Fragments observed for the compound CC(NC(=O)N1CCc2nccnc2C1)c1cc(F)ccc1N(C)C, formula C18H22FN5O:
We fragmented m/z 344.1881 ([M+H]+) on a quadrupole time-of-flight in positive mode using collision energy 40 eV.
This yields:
Peak m/z | relative abundance
:--- | :---
119.061 | 8
136.057 | 24
140.088 | 2
150.072 | 3
151.080 | 41
162.067 | 25
166.104 | 100
Collision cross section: 184.5
